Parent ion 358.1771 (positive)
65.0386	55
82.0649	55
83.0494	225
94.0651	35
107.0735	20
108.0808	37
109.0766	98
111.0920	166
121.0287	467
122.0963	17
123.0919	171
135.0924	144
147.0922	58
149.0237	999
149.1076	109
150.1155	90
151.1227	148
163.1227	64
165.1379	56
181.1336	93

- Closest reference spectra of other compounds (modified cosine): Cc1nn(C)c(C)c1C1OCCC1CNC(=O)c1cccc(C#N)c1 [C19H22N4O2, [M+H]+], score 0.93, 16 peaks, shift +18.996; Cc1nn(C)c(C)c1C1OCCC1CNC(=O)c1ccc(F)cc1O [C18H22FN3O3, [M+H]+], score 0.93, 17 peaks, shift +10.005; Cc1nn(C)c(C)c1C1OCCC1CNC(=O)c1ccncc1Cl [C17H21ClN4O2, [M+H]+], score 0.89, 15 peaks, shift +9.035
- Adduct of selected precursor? [M+H]+
- Give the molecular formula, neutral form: C19H23N3O4
- What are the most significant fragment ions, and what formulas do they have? 149.0237 C8H5O3+, 123.0919 C7H11N2+, 121.0287 C7H5O2+, 111.0920 C6H11N2+, 83.0494 C5H7O+
- Assign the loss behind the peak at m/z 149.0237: C11H19N3O
- What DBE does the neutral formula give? 10
- Any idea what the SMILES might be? Cc1nn(C)c(C)c1C1OCCC1CNC(=O)c1ccc2c(c1)OCO2
- Which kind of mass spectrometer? Bruker timsTOF Pro 2
- Which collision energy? 60 eV
- Collision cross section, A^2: 182.6
